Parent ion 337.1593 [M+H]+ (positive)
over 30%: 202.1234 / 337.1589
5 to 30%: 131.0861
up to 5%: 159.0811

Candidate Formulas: C15H21FN6S (-3.6 ppm), C17H24N2O3S (+3.7 ppm), C14H26ClFN4S (-9.1 ppm); 47 CHNOPSFCl formulas within 10 ppm
Formula: C17H24N2O3S
Precursor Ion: C17H25N2O3S+
Fragments: 202.1234 C13H16NO+, 159.0811 C11H11O+, 131.0861 C10H11+
Groups: amide, sulfone, tertiary amine, benzene ring
Name: N-[2-(1,1-dioxo-1lambda6-thiomorpholin-4-yl)ethyl]-1-(2-methylphenyl)cyclopropane-1-carboxamide
Smiles: Cc1ccccc1C1(C(=O)NCCN2CCS(=O)(=O)CC2)CC1
Instrument: Bruker timsTOF Pro 2
Collision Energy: 20 eV
Ccs: 184.5
